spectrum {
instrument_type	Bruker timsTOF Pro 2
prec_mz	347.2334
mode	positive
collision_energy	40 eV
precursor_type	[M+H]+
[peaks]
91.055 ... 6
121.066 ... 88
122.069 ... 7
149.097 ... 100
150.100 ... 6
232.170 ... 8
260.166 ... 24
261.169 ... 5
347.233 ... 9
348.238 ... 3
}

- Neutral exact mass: 346.2256
- Composition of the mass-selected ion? C20H31N2O3+
- Any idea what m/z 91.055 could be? C7H7+
- Which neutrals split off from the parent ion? C4H9NO (morpholine) to 260.166
- Can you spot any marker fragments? 91.055 = benzyl/tropylium
- Proposed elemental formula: C20H30N2O3
- Annotated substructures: amide; methoxy; tertiary amine; benzene ring; piperidine; morpholine
- Annotation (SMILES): c1cc(C(C)CN2CCCC(C(=O)N3CCOCC3)C2)ccc1OC
